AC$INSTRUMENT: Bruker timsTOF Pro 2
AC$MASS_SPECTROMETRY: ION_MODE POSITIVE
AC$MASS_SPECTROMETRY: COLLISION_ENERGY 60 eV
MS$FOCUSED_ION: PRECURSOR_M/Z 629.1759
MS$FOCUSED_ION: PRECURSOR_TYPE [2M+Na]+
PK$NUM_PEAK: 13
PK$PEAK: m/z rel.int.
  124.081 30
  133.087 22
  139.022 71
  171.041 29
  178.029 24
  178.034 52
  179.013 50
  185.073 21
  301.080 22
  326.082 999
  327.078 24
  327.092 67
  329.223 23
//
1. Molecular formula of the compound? C16H17NO3S
2. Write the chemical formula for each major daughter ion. 326.082 C16H17NNaO3S+; 139.022 C7H7OS+
3. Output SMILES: Cc1cc(C)c(C(=O)NCC(C(=O)O)c2ccccc2)s1
4. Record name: 3-[(3,5-dimethylthiophen-2-yl)formamido]-2-phenylpropanoic acid
